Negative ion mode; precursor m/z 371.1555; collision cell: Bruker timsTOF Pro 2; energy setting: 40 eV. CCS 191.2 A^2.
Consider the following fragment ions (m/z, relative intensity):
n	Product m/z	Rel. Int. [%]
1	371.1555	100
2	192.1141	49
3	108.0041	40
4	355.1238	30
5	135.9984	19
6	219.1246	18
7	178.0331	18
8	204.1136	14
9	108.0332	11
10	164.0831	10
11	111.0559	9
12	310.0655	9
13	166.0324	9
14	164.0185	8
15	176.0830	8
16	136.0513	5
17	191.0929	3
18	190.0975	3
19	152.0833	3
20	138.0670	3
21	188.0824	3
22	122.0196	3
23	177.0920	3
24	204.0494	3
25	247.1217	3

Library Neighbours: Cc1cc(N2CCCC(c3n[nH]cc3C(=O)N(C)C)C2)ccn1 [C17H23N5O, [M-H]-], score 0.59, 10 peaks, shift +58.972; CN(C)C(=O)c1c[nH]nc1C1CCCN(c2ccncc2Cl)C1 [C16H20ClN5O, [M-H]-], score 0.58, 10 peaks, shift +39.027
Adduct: [M-H]-
Neutral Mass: 372.1620
Formula: C19H24N4O2S
Smiles: CSc1ccc(C(=O)N2CCCC(c3n[nH]cc3C(=O)N(C)C)C2)cc1
